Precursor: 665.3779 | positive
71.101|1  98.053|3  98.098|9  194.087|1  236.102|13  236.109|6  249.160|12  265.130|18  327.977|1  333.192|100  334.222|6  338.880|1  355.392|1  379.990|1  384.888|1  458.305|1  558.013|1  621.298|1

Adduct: [2M+H]+
Formula: C17H24N4O3
Fragments: 333.192 C17H25N4O3+, 265.130 C12H17N4O3+, 249.160 C14H21N2O2+, 236.102 C11H14N3O3+, 98.098 C6H12N+
Smiles: Cc1nc(C2(NC(=O)C3CC(=O)N(C4CCCC4)C3)CCC2)no1
Instrument: Bruker timsTOF Pro 2
Collision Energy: 40 eV
Ccs: 255.3
